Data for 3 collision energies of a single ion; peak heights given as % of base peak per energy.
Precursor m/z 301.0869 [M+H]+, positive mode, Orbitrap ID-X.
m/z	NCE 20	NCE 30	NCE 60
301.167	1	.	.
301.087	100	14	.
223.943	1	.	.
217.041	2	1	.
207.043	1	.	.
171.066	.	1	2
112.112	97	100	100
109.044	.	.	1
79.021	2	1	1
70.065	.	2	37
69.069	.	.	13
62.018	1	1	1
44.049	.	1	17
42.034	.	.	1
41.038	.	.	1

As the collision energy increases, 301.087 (C14H19Cl2N2O+) gives way to 112.112 (C7H14N+) as the dominant ion.
- Which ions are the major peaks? 112.112 C7H14N+; 70.065 C4H8N+; 69.069 C5H9+; 44.049 C2H6N+
- State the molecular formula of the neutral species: C14H18Cl2N2O
- Putative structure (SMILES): CC1CCN(CC(=O)Nc2cc(Cl)ccc2Cl)CC1
